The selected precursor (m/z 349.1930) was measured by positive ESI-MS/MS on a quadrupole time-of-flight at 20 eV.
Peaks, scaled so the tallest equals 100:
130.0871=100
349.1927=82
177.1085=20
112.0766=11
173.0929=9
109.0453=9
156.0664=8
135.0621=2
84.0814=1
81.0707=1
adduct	[M+H]+
precursor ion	C19H26FN2O3+
fragments	177.1085 C12H14F+, 173.0929 C7H13N2O3+, 156.0664 C7H10NO3+, 130.0871 C6H12NO2+, 112.0766 C6H10NO+, 109.0453 C7H6F+
formula	C19H25FN2O3
smiles	O=C(O)C1CCN(C(=O)NC(c2cccc(F)c2)C2CCCC2)CC1
